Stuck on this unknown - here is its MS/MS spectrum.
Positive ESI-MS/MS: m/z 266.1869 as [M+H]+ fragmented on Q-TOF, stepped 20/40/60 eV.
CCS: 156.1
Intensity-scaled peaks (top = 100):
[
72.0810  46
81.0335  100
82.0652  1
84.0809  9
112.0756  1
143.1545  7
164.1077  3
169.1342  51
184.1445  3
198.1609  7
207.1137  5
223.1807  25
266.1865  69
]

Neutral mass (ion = [M+H]+): 266.1869 - 1.0073 = 265.1796 Da.
With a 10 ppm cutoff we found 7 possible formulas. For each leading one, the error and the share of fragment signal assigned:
C7H23N9S -0.3 ppm, 45%
C14H23N3O2 +2.2 ppm, 100%
C12H28NO3P -4.0 ppm, 36%
C7H20FN9O +8.1 ppm, 59%
m/z 143.1545 cannot arise from C7H20FN9O, but from C14H23N3O2 it is readily C8H19N2+.
best_formula=C14H23N3O2 ppm_error=+2.2 rdbe=5
Peak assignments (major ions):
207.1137 C11H15N2O2+, loss of C3H9N
198.1609 C10H20N3O+, loss of C4H4O
184.1445 C9H18N3O+, loss of C5H6O
169.1342 C9H17N2O+, loss of C5H7NO
143.1545 C8H19N2+, loss of C6H5NO2
84.0809 C5H10N+, loss of C9H14N2O2
81.0335 C5H5O+, loss of C9H19N3O
72.0810 C4H10N+, loss of C10H14N2O2
For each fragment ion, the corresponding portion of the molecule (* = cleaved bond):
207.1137 *CC1CCN(C(=O)NCc2ccco2)C1
198.1609 *CNC(=O)N1CCC(CN(C)CC)C1
184.1445 *NC(=O)N1CCC(CN(C)CC)C1
169.1342 *C(=O)N1CCC(CN(C)CC)C1
Structure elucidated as CCN(C)CC1CCN(C(=O)NCc2ccco2)C1; its formula is C14H23N3O2.
